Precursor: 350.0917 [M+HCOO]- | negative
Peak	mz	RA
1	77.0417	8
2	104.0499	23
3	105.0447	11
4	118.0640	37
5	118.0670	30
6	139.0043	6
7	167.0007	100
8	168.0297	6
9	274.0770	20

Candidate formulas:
C15H16ClN3O2 (+1.3 ppm), C10H21F2NO3S2 (+1.3 ppm), C13H12F5N3 (-5.4 ppm), C21H11N3 (-5.9 ppm); 50 CHNOPSFCl formulas within 10 ppm
What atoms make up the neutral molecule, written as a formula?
C15H16ClN3O2
Hydrogen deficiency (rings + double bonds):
9
Deduced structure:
O=C(NCc1ccc(Cl)cn1)NC(CO)c1ccccc1
Instrument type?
Bruker timsTOF Pro 2
Which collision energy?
40 eV
Collision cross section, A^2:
183.9
